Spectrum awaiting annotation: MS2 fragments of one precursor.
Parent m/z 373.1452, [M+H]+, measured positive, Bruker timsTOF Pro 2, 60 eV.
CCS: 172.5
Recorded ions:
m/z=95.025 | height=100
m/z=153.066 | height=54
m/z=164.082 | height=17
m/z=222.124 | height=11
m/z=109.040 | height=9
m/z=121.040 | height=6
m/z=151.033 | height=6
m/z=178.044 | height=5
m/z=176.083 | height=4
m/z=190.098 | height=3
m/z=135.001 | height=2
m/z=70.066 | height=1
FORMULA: C17H20N6O2S
SMILES: c1nn(CCOC)cc1C(=O)N1CCN(c2ncnc3sccc23)CC1
